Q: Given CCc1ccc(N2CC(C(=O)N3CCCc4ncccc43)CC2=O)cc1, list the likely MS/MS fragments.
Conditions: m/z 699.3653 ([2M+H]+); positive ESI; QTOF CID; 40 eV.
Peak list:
134.097 (3), 189.104 (3), 217.098 (14), 350.188 (100)
